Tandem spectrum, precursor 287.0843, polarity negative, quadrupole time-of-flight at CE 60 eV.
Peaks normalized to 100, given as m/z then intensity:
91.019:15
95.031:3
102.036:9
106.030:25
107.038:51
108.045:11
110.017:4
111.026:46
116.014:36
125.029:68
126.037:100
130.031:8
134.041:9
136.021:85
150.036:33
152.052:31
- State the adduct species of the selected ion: [M-H]-
- What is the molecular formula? C15H13FN2O3
- Structure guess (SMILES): Cc1cc(=O)[nH]cc1C(=O)N1CCOc2cc(F)ccc21
